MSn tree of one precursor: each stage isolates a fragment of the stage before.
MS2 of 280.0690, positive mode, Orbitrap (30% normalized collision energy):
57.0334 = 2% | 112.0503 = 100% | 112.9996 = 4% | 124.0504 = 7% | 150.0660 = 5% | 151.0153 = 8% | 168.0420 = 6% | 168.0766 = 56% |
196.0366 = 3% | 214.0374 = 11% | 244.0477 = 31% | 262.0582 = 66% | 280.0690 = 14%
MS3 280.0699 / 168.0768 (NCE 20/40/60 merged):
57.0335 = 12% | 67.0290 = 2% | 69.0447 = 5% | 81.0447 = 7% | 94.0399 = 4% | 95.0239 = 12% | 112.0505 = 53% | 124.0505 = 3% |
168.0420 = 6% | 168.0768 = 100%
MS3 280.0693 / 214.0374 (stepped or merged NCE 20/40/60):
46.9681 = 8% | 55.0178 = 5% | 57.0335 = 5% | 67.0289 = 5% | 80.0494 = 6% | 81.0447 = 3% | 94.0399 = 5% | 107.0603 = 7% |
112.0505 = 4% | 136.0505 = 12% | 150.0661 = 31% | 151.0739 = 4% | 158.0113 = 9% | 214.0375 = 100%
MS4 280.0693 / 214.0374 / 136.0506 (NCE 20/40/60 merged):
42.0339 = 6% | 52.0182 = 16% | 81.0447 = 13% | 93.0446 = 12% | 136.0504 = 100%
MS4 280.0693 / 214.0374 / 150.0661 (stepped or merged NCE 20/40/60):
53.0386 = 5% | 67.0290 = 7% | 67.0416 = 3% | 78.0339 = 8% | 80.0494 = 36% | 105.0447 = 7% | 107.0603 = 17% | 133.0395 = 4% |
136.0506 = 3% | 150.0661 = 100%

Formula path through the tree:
C8H15N3O6P+, minus CH5O4P gives C7H10N3O2+
C8H15N3O6P+, minus CH6O3 gives C7H9N3O3P+, minus CH3O2P gives C6H6N3O+
C8H15N3O6P+, minus CH6O3 gives C7H9N3O3P+, minus HO2P gives C7H8N3O+
{"adduct": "[M+H]+", "formula": "C8H14N3O6P", "class": "Pyrimidines and pyrimidine derivatives", "smiles": "Nc1ccn(CC(CO)OCP(=O)(O)O)c(=O)n1", "name": "Cidofovir"}
